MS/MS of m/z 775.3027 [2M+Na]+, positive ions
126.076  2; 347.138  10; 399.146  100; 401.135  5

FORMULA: C20H25ClN2O3
SMILES: CCC(O)CN(CC(=O)Nc1cc(C)c(Cl)cc1OC)c1ccccc1
NAME: N-(4-chloro-2-methoxy-5-methylphenyl)-2-[(2-hydroxybutyl)(phenyl)amino]acetamide
INSTRUMENT: Bruker timsTOF Pro 2
COLLISION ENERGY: stepped 20/40/60 eV
CCS: 257.0
